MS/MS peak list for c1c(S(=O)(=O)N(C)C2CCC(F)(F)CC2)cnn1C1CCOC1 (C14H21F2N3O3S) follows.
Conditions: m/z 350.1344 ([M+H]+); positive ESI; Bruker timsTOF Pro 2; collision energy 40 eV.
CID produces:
{"ions": {"71.0504": 7, "79.0557": 18, "99.0613": 80, "130.9916": 20, "148.0938": 10, "162.0334": 47, "171.0231": 9, "201.0332": 62, "232.0746": 24, "280.0939": 100, "320.1239": 6, "350.1358": 18}}
